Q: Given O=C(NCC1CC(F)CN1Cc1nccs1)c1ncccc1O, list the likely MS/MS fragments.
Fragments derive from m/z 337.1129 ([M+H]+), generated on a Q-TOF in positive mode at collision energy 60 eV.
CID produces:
151.051 23 C7H7N2O2+
122.024 53 C6H4NO2+
114.072 31 C6H9FN+
102.072 75 C5H9FN+
98.006 38 C4H4NS+
94.066 45 C6H8N+
94.029 100 C5H4NO+
82.066 40 C5H8N+
Collision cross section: 172.1
